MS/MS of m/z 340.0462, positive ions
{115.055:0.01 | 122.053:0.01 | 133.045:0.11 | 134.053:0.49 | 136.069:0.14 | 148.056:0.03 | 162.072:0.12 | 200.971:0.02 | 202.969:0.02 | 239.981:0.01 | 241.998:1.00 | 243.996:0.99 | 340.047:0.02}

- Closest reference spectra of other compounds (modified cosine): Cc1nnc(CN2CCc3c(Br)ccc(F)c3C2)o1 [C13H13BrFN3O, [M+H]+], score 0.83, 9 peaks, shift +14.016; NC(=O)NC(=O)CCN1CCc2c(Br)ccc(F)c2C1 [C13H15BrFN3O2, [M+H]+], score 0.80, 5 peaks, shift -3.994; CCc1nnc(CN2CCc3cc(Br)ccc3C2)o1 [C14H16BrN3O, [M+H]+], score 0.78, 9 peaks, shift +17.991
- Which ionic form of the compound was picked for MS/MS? [M+H]+
- Give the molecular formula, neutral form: C14H15BrFN3O
- Identify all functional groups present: tertiary amine, benzene ring, aryl fluoride, aryl bromide
- Compound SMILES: C1c2c(F)ccc(Br)c2CCN1Cc1nnc(CC)o1
- Instrument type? Bruker timsTOF Pro 2
- Energy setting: 20/40/60 eV combined
- CCS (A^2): 170.6
